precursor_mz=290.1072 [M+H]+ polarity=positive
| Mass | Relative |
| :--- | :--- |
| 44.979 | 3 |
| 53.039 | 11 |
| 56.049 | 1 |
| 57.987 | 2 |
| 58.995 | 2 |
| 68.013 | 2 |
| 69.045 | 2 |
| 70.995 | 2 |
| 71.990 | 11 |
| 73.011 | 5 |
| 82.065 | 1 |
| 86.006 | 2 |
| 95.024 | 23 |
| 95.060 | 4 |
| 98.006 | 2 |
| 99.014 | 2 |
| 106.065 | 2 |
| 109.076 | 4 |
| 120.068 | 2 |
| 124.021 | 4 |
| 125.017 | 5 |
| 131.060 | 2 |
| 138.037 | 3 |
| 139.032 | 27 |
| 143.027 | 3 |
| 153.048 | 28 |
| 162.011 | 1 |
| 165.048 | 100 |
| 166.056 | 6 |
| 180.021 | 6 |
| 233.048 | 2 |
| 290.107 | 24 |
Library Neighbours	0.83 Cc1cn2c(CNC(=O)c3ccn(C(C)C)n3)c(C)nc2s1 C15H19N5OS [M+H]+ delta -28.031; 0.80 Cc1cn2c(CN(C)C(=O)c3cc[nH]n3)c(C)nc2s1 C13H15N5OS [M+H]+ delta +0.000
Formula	C13H15N5OS
Rdbe	9
Groups	amide; imidazole; pyrazole; thiazole
Smiles	Cc1cn2c(CN(C)C(=O)c3cn[nH]c3)c(C)nc2s1
Instrument	Orbitrap ID-X, MSn scans merged into one pseudo-MS2
Collision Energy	stepped or merged NCE 20/40/45/60
